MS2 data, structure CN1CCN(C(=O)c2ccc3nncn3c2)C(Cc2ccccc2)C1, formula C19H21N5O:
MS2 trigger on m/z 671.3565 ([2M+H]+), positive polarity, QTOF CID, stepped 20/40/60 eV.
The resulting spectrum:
up to 5%: 245.1307 174.1145 [C11H14N2+] | 5 to 30%: 148.0501 [C7H6N3O+] | over 30%: 336.1821 [C19H22N5O+]
